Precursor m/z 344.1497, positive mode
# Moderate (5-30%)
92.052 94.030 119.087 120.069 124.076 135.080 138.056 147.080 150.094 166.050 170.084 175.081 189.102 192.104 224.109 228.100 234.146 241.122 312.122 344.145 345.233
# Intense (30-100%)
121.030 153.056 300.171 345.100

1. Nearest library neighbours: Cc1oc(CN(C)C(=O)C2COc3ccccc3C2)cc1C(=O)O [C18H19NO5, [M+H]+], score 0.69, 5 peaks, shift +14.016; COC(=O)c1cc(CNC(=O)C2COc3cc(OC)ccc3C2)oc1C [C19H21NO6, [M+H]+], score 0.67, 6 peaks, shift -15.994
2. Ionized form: [M+H]+
3. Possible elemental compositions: C19H21NO5 (+1.3 ppm), C14H30ClNO2S2 (+5.2 ppm), C9H19F6N5O2 (-5.5 ppm), C17H18FN5O2 (-5.9 ppm), C9H23Cl2N9O (+6.3 ppm); 54 CHNOPSFCl formulas within 10 ppm
4. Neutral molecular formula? C19H21NO5
5. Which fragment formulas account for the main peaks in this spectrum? 153.056 C8H9O3+, 121.030 C7H5O2+, 119.087 C9H11+
6. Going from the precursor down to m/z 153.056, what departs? C11H13NO2
7. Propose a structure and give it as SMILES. c1(C)cc2c(cc1C)OC(C(=O)NCc1cc(C(=O)OC)c(C)o1)C2
8. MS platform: Bruker timsTOF Pro 2
9. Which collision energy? 20/40/60 eV combined
10. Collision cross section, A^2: 269.9
